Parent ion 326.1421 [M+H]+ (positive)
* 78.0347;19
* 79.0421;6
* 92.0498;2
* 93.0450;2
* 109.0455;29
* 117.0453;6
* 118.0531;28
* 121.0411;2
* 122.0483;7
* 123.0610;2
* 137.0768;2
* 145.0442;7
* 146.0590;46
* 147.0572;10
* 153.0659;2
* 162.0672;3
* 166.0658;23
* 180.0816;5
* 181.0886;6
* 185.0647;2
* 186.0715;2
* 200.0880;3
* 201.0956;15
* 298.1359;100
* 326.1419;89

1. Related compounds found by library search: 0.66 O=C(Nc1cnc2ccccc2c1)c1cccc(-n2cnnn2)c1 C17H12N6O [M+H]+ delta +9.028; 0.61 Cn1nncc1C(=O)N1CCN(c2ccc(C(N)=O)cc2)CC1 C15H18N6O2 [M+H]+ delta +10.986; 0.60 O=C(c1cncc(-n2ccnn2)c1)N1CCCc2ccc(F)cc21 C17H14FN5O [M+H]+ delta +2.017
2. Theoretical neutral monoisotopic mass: 325.1339
3. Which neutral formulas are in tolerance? C17H16FN5O (+2.9 ppm), C13H24FNO5S (-3.4 ppm), C20H15N5 (+6.4 ppm), C12H25ClN3O3P (+8.1 ppm), C15H26Cl2FNO (-8.4 ppm); 37 CHNOPSFCl formulas within 10 ppm
4. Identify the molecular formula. C17H16FN5O
5. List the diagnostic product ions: 109.0455 = fluorobenzyl
6. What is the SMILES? CC(CNC(=O)c1cncc(-n2ccnn2)c1)c1ccc(F)cc1
7. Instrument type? Bruker timsTOF Pro 2
8. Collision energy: stepped 20/40/60 eV
9. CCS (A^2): 181.8
